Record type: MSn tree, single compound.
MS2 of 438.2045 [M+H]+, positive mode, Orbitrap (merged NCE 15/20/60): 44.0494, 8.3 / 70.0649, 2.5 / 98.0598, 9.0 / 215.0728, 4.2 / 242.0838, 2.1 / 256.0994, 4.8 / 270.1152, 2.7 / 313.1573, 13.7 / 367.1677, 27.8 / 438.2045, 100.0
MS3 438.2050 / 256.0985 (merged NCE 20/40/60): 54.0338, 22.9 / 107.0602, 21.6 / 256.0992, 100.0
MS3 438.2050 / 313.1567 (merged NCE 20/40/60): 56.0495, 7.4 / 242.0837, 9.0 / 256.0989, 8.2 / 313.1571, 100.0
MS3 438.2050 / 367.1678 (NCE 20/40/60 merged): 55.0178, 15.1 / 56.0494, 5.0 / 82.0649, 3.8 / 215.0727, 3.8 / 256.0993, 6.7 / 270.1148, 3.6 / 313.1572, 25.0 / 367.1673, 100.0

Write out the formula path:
C22H25FN7O2+, minus C9H14N2O2 gives C13H11FN5+
C22H25FN7O2+, minus C6H7NO2 gives C16H18FN6+
C22H25FN7O2+, minus C3H5NO gives C19H20FN6O+
1. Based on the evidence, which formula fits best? C22H24FN7O2
2. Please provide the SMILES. CN1CC(C(=O)N2CCCN(c3ccc4nnc(-c5cccc(F)c5)n4n3)CC2)CC1=O
